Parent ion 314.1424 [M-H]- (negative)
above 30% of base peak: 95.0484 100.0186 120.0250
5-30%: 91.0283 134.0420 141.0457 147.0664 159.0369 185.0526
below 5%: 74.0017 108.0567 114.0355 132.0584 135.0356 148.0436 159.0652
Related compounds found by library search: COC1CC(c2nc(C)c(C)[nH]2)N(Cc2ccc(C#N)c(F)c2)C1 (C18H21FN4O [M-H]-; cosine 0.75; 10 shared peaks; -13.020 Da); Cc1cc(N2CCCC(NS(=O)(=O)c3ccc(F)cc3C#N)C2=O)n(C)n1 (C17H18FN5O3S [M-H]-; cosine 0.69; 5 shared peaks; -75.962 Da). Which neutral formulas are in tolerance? C16H18FN5O (+0.4 ppm), C14H23FN3O2P (-4.8 ppm), C12H27Cl2N3O2 (+5.2 ppm), C13H24F3NO2S (+5.4 ppm), C10H20F3N5O3 (-6.8 ppm); 32 CHNOPSFCl formulas within 10 ppm. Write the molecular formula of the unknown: C16H18FN5O. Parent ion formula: C16H17FN5O-. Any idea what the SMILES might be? COC1CC(c2nc(C)n[nH]2)N(Cc2ccc(C#N)c(F)c2)C1. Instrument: Bruker timsTOF Pro 2. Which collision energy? 60 eV. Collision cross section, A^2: 187.7.
